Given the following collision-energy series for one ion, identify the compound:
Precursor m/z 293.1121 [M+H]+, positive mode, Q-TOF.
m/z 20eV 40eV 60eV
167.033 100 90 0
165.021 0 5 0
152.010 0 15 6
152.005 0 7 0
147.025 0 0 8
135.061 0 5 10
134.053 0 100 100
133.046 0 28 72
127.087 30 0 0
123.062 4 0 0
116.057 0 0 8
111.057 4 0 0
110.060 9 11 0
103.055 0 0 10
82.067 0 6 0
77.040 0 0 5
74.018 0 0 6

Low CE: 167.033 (C9H8FS+) most intense. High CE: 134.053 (C9H7F+) most intense.
Can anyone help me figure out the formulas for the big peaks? 167.033 C9H8FS+, 134.053 C9H7F+, 133.046 C9H6F+, 127.087 C6H11N2O+, 110.060 C6H8NO+. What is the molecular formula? C15H17FN2OS. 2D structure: Cc1noc(C)c1CNC1CCSc2c(F)cccc21.
